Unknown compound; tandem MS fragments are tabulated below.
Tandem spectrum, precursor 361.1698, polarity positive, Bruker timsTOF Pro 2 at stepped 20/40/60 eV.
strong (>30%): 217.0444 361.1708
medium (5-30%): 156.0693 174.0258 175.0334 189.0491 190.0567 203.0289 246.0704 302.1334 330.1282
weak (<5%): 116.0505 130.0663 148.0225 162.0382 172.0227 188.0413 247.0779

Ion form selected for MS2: [M+H]+
Annotated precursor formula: C18H25N4O2S+
Q: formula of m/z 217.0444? C11H9N2OS+
Q: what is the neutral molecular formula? C18H24N4O2S
Anyone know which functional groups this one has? amide; thioether; benzene ring; imidazole
SMILES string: CNC(=O)CN(CC(C)C)C(=O)c1cccc(-n2ccnc2SC)c1
